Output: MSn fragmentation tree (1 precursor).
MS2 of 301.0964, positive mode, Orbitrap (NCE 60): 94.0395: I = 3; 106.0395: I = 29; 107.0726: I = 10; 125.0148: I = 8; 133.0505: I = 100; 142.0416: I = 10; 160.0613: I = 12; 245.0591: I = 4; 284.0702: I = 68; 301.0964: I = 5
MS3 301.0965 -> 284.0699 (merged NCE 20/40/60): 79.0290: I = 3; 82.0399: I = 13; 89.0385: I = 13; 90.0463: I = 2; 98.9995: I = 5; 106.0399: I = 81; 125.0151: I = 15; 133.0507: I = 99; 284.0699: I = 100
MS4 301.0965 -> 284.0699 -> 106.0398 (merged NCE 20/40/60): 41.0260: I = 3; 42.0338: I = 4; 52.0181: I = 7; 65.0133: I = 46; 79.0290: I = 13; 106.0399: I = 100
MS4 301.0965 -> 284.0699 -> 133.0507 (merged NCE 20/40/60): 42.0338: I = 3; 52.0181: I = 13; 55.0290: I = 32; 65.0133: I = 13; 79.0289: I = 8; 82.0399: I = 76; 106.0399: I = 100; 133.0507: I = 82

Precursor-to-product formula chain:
C14H14ClN6+ -(H3N)-> C14H11ClN5+ -(C8H6ClN)-> C6H5N4+
Adduct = [M+H]+
Formula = C14H13ClN6
Smiles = CNc1nc(Nc2ccc(C)c(Cl)c2)c2nccnc2n1
